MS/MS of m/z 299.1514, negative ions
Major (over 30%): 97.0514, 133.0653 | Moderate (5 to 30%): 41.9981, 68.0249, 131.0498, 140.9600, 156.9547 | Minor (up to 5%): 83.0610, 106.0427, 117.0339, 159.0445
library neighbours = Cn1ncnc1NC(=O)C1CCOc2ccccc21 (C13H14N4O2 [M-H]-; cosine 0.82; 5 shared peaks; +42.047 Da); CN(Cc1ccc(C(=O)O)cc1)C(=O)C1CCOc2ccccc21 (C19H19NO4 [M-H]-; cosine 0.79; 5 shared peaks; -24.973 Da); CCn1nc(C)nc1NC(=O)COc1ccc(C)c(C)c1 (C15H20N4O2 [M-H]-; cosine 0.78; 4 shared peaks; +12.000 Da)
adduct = [M-H]-
candidate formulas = C16H20N4O2 (+0.2 ppm), C11H23F3N4S (-2.9 ppm), C11H21ClN8 (+3.0 ppm); 13 CHNOPSFCl formulas within 5 ppm
formula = C16H20N4O2
smiles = CC(C)n1cnnc1CNC(=O)C1CCOc2ccccc21
name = N-{[4-(propan-2-yl)-4H-1,2,4-triazol-3-yl]methyl}-3,4-dihydro-2H-1-benzopyran-4-carboxamide
instrument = Orbitrap ID-X
collision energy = 60% (normalized)
